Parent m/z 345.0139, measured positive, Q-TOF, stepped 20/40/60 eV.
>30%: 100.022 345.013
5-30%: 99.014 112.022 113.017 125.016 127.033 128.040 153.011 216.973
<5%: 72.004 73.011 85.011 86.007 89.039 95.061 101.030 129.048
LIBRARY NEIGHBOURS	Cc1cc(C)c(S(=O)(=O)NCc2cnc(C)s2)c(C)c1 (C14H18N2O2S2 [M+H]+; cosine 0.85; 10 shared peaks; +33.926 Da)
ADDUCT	[M+H]+
CANDIDATE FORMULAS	C21H9ClOS (+1.0 ppm), C13H13ClN2O3S2 (+2.9 ppm), C10H17Cl2F3OS2 (+4.7 ppm), C7H13Cl2F3N4O2S (-6.4 ppm); 141 CHNOPSFCl formulas within 10 ppm
FORMULA	C13H13ClN2O3S2
DIAGNOSTIC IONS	125.016 = chlorobenzyl
RDBE	8
SMILES	Cc1ncsc1CNS(=O)(=O)c1cc(Cl)cc2c1OCC2
